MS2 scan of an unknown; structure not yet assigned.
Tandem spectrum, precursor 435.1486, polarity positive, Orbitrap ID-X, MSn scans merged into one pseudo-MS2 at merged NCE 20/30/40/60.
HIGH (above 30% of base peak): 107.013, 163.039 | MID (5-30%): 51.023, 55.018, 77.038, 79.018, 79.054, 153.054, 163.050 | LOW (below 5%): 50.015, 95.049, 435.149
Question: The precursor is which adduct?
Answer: [M+H]+
Question: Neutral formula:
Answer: C23H22N4O3S
Question: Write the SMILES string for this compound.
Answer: Cc1cc(C)c2nc(N(CCn3cccn3)C(=O)c3ccc4c(c3)OCCO4)sc2c1
